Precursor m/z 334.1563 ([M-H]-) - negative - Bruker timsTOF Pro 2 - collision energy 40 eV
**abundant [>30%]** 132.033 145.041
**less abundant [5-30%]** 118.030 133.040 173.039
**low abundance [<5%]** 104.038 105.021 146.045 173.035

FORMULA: C20H21N3O2
GROUPS: amide; nitrile; benzene ring; pyridine
SMILES: Cc1ccn(CC(=O)N(C)C2CCCc3ccccc32)c(=O)c1C#N
